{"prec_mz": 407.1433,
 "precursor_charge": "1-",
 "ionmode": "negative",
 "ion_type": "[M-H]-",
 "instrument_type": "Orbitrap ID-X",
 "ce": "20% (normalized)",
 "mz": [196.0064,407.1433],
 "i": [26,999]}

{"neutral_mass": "408.1508", "formula": "C23H24N2O3S", "precursor_ion": "C23H23N2O3S-", "smiles": "CS(=O)(=O)c1cccc(NC(=O)N2CCC(c3cccc4ccccc34)CC2)c1"}
